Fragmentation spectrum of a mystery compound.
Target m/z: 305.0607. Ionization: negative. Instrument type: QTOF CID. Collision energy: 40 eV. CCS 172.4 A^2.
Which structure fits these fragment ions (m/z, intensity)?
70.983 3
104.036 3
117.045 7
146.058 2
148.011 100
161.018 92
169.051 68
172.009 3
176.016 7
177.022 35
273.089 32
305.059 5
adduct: [M-H]-
formula: C15H10N6S
name: 2-{[5-(pyridin-4-yl)-4H-1,2,4-triazol-3-yl]sulfanyl}quinoxaline
smiles: [nH]1c(Sc2cnc3ccccc3n2)nnc1-c1ccncc1
